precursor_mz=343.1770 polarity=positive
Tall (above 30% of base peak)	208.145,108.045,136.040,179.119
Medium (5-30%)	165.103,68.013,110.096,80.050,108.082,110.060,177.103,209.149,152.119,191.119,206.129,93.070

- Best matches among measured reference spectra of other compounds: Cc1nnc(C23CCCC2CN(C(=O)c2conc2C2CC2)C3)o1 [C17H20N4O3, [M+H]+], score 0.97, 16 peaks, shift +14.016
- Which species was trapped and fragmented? [M+H]+
- If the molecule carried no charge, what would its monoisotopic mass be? 342.1692
- Assigned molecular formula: C18H22N4O3
- Annotated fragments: 208.145 C11H18N3O+; 179.119 C10H15N2O+; 165.103 C9H13N2O+; 136.040 C7H6NO2+; 110.096 C7H12N+; 108.045 C6H6NO+; 80.050 C5H6N+; 68.013 C3H2NO+
- Suggested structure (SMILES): CCc1nnc(C23CCCC2CN(C(=O)c2conc2C2CC2)C3)o1
- Instrument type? Bruker timsTOF Pro 2
- CE: 40 eV
- Collision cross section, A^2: 182.2
